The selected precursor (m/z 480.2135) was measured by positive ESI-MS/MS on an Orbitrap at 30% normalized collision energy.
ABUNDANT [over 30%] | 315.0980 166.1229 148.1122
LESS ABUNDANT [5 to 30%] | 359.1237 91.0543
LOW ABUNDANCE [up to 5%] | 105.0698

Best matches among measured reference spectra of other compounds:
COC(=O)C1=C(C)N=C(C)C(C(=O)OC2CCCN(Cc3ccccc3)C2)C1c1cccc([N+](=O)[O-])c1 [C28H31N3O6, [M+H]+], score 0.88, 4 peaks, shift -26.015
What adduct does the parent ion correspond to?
[M+H]+
What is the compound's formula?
C26H29N3O6
Precursor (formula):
C26H30N3O6+
Write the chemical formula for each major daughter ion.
359.1237 C18H19N2O6+, 315.0980 C16H15N2O5+, 166.1229 C10H16NO+, 148.1122 C10H14N+, 91.0543 C7H7+
Superclass/class:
Organoheterocyclic compounds > Pyridines and derivatives > Hydropyridines
Which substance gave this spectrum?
Nicardipine
Any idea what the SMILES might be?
COC(=O)C1=C(C)NC(C)=C(C(=O)OCCN(C)Cc2ccccc2)C1c1cccc([N+](=O)[O-])c1
